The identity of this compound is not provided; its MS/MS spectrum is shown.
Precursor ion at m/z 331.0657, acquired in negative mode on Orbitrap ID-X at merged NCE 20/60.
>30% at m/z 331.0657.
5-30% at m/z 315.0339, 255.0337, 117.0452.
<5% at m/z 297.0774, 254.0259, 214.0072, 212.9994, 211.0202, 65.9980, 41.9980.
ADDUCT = [M-H]-
NEUTRAL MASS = 332.0732
PRECURSOR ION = C18H11N4OS-
FRAGMENTS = 315.0339 C17H7N4OS-, 255.0337 C12H7N4OS-, 41.9980 CNO-
DIAGNOSTIC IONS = 41.9980 = cyanate
FORMULA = C18H12N4OS
RDBE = 15
GROUPS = nitrile, benzene ring, pyridine, thiophene, pyrazole
SMILES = c1(=O)[nH]c2c(c(C)nn2-c2ccccc2)c(-c2cccs2)c1C#N
